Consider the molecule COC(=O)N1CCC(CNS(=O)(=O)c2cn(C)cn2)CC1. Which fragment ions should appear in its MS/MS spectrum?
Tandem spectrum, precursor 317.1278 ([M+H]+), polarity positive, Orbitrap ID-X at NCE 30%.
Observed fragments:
<peaks>
82.0649 / 3
98.0962 / 35
102.0548 / 3
156.1017 / 10
162.0331 / 4
163.0171 / 19
174.0331 / 22
285.1016 / 100
</peaks>
